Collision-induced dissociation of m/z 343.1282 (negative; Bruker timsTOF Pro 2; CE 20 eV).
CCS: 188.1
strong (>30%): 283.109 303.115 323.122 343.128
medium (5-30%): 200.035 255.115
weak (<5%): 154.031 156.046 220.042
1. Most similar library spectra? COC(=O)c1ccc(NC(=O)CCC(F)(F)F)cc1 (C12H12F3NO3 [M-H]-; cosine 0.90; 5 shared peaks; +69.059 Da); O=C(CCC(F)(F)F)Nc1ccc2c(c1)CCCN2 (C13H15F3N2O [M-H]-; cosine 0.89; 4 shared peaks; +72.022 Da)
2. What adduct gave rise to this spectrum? [M-H]-
3. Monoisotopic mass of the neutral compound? 344.1348
4. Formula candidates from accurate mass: C11H17FN8O4 (-0.6 ppm), C16H19F3N2O3 (+2.0 ppm), C14H24N4O2S2 (+4.1 ppm), C16H22F2N2O2S (-4.4 ppm); 72 CHNOPSFCl formulas within 10 ppm
5. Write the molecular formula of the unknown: C16H19F3N2O3
6. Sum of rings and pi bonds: 7
7. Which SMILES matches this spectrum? O=C(CCC(F)(F)F)Nc1ccc(C(=O)OC2CCNCC2)cc1
